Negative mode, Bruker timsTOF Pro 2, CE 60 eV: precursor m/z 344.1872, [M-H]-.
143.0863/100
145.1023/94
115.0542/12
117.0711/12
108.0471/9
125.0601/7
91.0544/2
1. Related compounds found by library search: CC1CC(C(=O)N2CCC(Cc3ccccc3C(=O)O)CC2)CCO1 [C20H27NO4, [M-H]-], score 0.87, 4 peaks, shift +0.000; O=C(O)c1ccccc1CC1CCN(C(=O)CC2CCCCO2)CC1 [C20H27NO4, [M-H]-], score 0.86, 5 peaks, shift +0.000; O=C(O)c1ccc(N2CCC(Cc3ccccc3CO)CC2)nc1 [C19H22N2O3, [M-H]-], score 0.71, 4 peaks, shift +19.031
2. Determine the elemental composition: C20H27NO4
3. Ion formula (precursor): C20H26NO4-
4. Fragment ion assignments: 145.1023 C11H13-; 143.0863 C11H11-; 115.0542 C9H7-
5. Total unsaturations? 8
6. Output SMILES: O=C(O)c1ccccc1CC1CCN(C(=O)CCC2CCOC2)CC1
